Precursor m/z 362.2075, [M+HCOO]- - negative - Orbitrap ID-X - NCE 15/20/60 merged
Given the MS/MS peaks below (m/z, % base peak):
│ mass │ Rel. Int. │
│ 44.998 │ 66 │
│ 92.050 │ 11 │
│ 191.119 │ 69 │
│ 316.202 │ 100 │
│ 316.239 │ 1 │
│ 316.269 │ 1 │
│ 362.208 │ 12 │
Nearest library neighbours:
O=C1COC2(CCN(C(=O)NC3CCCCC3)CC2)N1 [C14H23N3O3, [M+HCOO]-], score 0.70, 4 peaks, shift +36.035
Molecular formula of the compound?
C18H27N3O2
Which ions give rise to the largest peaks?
316.202 C18H26N3O2-, 191.119 C11H15N2O-, 92.050 C6H6N-
Which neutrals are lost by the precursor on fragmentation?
CH2O2 (formic acid from the adduct) to 316.202
What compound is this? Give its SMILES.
CCCCNC(=O)c1cccc(NC(=O)NC2CCCCC2)c1
